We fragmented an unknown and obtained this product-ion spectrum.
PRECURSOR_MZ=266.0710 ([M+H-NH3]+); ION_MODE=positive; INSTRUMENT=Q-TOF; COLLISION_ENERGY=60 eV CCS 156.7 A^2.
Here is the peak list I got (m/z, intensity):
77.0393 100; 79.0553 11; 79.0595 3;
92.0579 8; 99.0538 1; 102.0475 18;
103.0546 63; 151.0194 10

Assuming [M+H-NH3]+, what neutral mass results? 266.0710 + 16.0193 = 282.0903 Da.
37 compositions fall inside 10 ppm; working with C10H14N6O2S (+1.3 ppm; RDBE 7).
Interpreting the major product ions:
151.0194 C8H7OS+, loss of C2H5N5O
103.0546 C8H7+, loss of C2H5N5O2S
102.0475 C8H6+, loss of C2H6N5O2S
79.0553 C6H7+, loss of C4H5N5O2S
77.0393 C6H5+, loss of C4H7N5O2S; phenyl
Candidate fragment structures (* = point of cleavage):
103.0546 *c1ccc(C(*)C)cc1
102.0475 *c1ccc(C(*)C)cc1
79.0553 *c1ccc(*)cc1
77.0393 *c1ccc(*)cc1
ID: CC(N)c1ccc(S(=O)(=O)Nc2nnn(C)n2)cc1  FORMULA: C10H14N6O2S
